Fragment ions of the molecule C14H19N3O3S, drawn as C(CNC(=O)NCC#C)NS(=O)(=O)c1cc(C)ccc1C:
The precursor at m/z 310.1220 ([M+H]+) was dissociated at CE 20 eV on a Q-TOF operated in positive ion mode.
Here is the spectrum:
Major, > 30 %: [229.102 [C10H17N2O2S+] 105.070 [C8H9+] 212.074 [C10H14NO2S+]]
Moderate, 5–30 %: [169.033 [C8H9O2S+] 255.081 [C11H15N2O3S+] 125.072 [C6H9N2O+] 153.038 [C8H9OS+] 231.096]
Minor, ≤ 5 %: [182.062 [C9H12NOS+] 310.121 [C14H20N3O3S+]]
